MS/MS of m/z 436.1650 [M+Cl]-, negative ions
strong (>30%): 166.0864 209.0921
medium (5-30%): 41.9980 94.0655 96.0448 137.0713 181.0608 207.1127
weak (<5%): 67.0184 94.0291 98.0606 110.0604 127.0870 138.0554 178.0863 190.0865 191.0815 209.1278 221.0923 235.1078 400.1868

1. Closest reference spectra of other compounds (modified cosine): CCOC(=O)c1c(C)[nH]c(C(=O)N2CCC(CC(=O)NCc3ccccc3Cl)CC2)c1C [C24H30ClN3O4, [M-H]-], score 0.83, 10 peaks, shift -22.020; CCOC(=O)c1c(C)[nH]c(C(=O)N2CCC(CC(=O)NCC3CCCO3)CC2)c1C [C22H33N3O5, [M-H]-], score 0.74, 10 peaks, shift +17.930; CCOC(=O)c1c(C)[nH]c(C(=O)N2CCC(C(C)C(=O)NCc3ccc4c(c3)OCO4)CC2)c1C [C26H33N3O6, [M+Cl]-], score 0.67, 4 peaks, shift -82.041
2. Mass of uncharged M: 401.1951
3. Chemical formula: C21H27N3O5
4. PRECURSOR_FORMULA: C21H27ClN3O5-
5. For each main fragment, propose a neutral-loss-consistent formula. 138.0554 C7H8NO2-, 96.0448 C5H6NO-, 94.0655 C6H8N-, 41.9980 CNO-
6. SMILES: CCOC(=O)c1c(C)[nH]c(C(=O)N2CCCC(C(=O)NCc3ccco3)C2)c1C
7. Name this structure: ETHYL 5-(3-{[(FURAN-2-YL)METHYL]CARBAMOYL}PIPERIDINE-1-CARBONYL)-2,4-DIMETHYL-1H-PYRROLE-3-CARBOXYLATE
8. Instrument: Orbitrap ID-X
9. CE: 60% (normalized)
